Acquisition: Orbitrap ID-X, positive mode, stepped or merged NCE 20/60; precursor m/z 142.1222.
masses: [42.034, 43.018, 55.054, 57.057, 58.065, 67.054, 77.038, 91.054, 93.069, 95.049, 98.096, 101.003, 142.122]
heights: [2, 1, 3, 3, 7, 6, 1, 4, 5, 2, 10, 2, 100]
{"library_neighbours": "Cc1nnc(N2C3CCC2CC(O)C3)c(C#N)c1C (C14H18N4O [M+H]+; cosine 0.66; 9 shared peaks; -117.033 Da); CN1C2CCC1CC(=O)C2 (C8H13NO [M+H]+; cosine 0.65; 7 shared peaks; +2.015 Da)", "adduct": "[M+H]+", "formula": "C8H15NO", "fragments": "98.096 C6H12N+, 93.069 C7H9+, 91.054 C7H7+, 67.054 C5H7+, 58.065 C3H8N+", "np_class": "Alkaloids / Ornithine alkaloids", "smiles": "CN1C2CCC1CC(O)C2", "name": "Tropine"}
